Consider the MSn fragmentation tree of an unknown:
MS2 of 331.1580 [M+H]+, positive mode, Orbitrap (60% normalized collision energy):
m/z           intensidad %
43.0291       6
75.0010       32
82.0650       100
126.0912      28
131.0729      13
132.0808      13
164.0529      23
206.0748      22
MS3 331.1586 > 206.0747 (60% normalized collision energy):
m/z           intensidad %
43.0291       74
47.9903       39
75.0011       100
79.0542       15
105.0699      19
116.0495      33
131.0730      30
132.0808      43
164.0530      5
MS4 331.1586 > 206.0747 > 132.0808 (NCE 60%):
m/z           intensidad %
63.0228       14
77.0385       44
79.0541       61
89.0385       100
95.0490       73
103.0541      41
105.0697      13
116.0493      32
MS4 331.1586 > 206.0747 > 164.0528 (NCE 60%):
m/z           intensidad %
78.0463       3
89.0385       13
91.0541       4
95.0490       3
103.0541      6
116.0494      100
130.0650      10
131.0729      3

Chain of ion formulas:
C17H23N4OS+ -(C7H11NO)-> C10H12N3S+ -(CH2N2)-> C9H10NS+
Q: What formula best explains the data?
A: C17H22N4OS
Q: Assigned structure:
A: N(C(=O)CCC1CCNC1)c1nnc(-c2cc(C)cc(C)c2)s1
